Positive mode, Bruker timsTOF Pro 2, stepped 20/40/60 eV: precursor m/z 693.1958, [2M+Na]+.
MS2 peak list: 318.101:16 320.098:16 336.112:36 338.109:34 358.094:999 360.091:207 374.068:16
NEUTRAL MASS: 335.1037
PRECURSOR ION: C32H36Cl2N6NaO6+
FORMULA: C16H18ClN3O3
GROUPS: amide; alcohol; nitrile; benzene ring; piperidine; aryl chloride
SMILES: c1cc(C#N)cc(C(=O)N2CCCC(O)(CC(=O)NC)C2)c1Cl
